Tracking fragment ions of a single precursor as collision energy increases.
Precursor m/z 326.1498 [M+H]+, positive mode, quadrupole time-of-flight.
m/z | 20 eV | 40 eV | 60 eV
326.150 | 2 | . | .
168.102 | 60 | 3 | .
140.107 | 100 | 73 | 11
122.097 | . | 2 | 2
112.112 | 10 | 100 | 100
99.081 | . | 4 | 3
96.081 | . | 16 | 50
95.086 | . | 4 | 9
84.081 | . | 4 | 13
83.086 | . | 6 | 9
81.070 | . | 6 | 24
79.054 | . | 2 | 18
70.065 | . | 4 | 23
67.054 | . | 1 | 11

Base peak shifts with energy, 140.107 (C8H14NO+) first, then 112.112 (C7H14N+) at the top of the ramp.
1. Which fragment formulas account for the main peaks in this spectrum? 140.107 C8H14NO+, 112.112 C7H14N+, 96.081 C6H10N+, 84.081 C5H10N+, 81.070 C6H9+, 79.054 C6H7+, 70.065 C4H8N+, 67.054 C5H7+
2. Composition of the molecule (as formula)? C18H19N3O3
3. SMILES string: O=C1CCCCCCN1Cc1nc(-c2cc3ccccc3o2)no1
